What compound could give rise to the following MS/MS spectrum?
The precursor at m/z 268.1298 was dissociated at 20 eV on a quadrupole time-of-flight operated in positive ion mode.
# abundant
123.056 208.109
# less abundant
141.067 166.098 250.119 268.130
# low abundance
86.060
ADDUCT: [M+H]+
FORMULA: C12H17N3O4
SMILES: Cc1cc(C(=O)N2CCOCC2CC(=O)O)nn1C
